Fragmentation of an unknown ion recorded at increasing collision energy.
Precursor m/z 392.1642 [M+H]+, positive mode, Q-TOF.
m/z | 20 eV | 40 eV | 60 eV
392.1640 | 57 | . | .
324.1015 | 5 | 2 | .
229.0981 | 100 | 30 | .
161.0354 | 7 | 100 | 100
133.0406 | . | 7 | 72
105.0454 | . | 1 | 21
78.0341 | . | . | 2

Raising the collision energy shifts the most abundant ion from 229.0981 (C13H13N2O2+) to 161.0354 (C8H5N2O2+).
Main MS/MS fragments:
229.0981 C13H13N2O2+; 161.0354 C8H5N2O2+; 133.0406 C7H5N2O+; 105.0454 C6H5N2+
Molecular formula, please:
C19H25N3O4S
Can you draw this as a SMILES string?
C1CCC(n2c(=O)[nH]c3cc(C(=O)N4CCS(=O)(=O)CC(C)C4)ccc32)C1
